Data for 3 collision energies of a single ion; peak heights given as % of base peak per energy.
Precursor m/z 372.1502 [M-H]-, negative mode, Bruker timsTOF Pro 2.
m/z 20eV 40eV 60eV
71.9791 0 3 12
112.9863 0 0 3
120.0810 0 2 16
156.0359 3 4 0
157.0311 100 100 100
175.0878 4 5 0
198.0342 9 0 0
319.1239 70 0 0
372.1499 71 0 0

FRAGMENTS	319.1239 C15H19N4O2S-, 120.0810 C8H10N-
FORMULA	C18H23N5O2S
SMILES	CCCn1c(O)nnc1SCC(=O)N(CCC#N)c1cc(C)cc(C)c1
NAME	N-(2-cyanoethyl)-N-(3,5-dimethylphenyl)-2-[(5-hydroxy-4-propyl-4H-1,2,4-triazol-3-yl)sulfanyl]acetamide
